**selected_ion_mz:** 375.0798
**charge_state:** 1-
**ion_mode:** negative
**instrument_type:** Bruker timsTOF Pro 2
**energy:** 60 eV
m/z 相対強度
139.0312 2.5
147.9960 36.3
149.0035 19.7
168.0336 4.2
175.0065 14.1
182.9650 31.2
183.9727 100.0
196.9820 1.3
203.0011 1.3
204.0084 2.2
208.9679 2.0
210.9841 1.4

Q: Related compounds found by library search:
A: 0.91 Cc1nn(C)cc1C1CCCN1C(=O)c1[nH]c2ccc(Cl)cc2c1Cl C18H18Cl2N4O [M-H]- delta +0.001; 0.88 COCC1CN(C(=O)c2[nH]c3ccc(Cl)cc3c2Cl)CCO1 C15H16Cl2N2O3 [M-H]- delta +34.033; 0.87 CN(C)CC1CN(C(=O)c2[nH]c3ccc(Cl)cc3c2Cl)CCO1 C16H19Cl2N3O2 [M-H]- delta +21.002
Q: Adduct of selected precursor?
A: [M-H]-
Q: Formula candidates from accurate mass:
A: C15H21ClN2O5S (+2.9 ppm), C18H18Cl2N4O (+3.5 ppm), C11H14ClF5N6O (+8.8 ppm), C12H21N6O2PS2 (-9.1 ppm), C13H20ClF3N2O3S (+9.4 ppm); 164 CHNOPSFCl formulas within 10 ppm
Q: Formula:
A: C18H18Cl2N4O
Q: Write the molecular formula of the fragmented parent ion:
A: C18H17Cl2N4O-
Q: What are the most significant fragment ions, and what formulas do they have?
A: 183.9727 C8H4Cl2N-; 182.9650 C8H3Cl2N-; 147.9960 C8H3ClN-
Q: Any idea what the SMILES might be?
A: O=C(c1[nH]c2ccc(Cl)cc2c1Cl)N(C)C1CCCc2c1cnn2C
Q: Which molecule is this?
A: 3,5-dichloro-N-methyl-N-(1-methyl-4,5,6,7-tetrahydro-1H-indazol-4-yl)-1H-indole-2-carboxamide
